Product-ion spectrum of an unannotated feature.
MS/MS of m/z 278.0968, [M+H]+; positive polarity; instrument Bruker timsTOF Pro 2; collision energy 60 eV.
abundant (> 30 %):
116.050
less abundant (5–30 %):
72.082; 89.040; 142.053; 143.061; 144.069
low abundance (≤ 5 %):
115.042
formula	C13H15N3O2S
name	N-(quinolin-8-yl)pyrrolidine-1-sulfonamide
smiles	O=S(=O)(Nc1cccc2cccnc12)N1CCCC1
